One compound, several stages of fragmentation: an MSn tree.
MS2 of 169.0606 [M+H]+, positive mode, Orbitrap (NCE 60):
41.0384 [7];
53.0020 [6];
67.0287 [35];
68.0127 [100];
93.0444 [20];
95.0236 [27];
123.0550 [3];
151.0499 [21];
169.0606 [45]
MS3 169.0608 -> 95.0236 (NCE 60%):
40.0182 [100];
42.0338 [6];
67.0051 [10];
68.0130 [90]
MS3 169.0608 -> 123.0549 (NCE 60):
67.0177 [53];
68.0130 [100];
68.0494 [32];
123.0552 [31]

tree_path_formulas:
C7H9N2O3+ -(C3H6O2)-> C4H3N2O+
C7H9N2O3+ -(CH2O2)-> C6H7N2O+
formula: C7H8N2O3
smiles: O=C(O)c1cc2n(n1)CCCO2
